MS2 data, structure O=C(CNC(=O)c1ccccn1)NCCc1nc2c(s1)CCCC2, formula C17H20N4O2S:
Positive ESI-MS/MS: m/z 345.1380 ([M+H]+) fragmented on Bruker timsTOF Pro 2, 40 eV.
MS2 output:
m/z: 166.069, 135.056, 154.069, 106.029, 183.096, 78.034, 138.038
RA: 100, 29, 20, 12, 10, 6, 3
ion: C9H12NS+, C7H7N2O+, C8H12NS+, C6H4NO+, C9H15N2S+, C5H4N+, C7H8NS+
CCS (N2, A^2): 179.4
